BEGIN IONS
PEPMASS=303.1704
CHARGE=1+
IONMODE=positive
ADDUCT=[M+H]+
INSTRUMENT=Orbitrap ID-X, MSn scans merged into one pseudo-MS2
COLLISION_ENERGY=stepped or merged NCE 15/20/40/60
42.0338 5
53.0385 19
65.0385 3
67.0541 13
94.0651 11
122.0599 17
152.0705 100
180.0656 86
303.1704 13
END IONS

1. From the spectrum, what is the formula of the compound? C17H22N2O3
2. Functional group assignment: amide; methoxy; pyridine
3. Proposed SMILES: COc1cn(CC(=O)NCC2CC3C=CC2C3)c(C)cc1=O
